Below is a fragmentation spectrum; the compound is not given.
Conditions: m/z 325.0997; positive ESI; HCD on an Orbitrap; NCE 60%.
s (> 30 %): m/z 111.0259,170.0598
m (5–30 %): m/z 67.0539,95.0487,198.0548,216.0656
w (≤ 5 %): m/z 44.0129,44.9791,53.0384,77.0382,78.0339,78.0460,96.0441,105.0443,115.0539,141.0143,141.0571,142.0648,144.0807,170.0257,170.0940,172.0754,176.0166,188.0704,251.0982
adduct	[M+H]+
formula	C18H16N2O2S
smiles	O=C(NCCc1cccs1)c1cccc(Oc2ccccn2)c1
